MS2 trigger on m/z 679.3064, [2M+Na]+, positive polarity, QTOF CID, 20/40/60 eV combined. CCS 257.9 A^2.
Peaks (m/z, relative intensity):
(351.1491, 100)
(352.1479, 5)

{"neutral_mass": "328.1587", "formula": "C19H21FN2O2"}
